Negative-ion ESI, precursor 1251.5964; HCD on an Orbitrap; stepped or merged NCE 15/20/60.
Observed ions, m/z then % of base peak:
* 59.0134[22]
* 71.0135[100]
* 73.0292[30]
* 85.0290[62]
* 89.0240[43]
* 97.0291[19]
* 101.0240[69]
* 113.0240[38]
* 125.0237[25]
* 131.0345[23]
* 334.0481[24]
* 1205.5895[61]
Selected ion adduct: [M+HCOO]-
Determine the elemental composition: C58H94O26
Determine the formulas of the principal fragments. 1205.5895 C58H93O26-; 125.0237 C6H5O3-; 113.0240 C5H5O3-; 101.0240 C4H5O3-; 89.0240 C3H5O3-; 85.0290 C4H5O2-; 73.0292 C3H5O2-; 71.0135 C3H3O2-
What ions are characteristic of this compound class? 113.0240 = hexuronic-acid or hexose ring fragment, 59.0134 = acetate or sugar cross-ring ion
What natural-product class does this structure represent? Terpenoids / Triterpenoids
Compound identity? Jujuboside A
Translate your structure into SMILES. CC(C)=CC1CC(C)(O)C2C3CCC4C5(C)CCC(OC6OCC(O)C(OC7OC(COC8OC(CO)C(O)C(O)C8O)C(O)C(O)C7OC7OCC(O)C(O)C7O)C6OC6OC(C)C(O)C(O)C6O)C(C)(C)C5CCC4(C)C34COC2(C4)O1
Genus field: Ziziphus
